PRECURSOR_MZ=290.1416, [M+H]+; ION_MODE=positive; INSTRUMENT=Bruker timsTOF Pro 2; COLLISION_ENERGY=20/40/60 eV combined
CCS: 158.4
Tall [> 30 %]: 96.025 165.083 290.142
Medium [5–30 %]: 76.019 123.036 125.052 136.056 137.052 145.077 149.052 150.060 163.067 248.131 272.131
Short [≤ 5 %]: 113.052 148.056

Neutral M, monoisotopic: 289.1339. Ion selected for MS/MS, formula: C14H17FN5O+. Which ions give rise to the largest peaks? 165.083 C9H10FN2+, 150.060 C8H7FN2+, 137.052 C7H6FN2+, 123.036 C6H4FN2+, 96.025 C5H3FN+. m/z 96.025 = C5H3FN+. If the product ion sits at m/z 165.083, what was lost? C5H7N3O. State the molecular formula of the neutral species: C14H16FN5O. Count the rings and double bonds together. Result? 9. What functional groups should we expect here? amide, aniline nitrogen, pyridine, pyrrolidine, pyrazole, aryl fluoride. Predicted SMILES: CC(=O)Nc1ccn(C2CCN(c3ncccc3F)C2)n1.
